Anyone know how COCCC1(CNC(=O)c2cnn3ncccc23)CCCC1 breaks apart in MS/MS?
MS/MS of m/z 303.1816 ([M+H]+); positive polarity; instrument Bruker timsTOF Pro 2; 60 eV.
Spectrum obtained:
{90.035(0.07)  91.031(0.03)  118.041(0.06)(C6H4N3+)  146.036(1.00)(C7H4N3O+)}
Collision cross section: 173.2
